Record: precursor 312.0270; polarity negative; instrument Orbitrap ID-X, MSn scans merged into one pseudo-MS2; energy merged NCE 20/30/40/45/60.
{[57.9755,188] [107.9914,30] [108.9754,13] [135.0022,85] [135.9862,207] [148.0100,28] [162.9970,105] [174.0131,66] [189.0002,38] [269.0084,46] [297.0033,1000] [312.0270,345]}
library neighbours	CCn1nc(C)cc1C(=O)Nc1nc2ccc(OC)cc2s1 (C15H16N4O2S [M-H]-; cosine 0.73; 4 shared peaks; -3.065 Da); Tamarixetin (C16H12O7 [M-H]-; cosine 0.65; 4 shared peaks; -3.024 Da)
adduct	[M-H]-
neutral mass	313.0344
formula	C15H11N3OS2
rdbe	12
smiles	COc1ccc2nc(Nc3nc4ccccc4s3)sc2c1
